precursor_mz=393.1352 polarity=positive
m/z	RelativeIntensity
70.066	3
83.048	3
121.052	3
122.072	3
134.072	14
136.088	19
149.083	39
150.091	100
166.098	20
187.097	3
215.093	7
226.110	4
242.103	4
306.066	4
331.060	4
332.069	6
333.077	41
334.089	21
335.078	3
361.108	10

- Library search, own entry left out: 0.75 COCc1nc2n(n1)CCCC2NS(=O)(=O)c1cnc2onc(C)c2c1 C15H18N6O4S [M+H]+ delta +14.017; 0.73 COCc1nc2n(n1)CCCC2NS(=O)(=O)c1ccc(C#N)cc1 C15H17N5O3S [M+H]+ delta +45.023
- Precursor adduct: [M+H]+
- Give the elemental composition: C16H20N6O4S
- Peak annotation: 333.077 C13H13N6O3S+; 166.098 C8H12N3O+; 149.083 C7H9N4+; 136.088 C7H10N3+; 134.072 C7H8N3+
- Substructure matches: methoxy, sulfonamide, pyridine
- Structure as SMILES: CCc1noc2ncc(S(=O)(=O)NC3CCCn4nc(COC)nc43)cc12
- Which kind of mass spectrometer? Bruker timsTOF Pro 2
- CE: 40 eV
- Collision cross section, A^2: 195.7
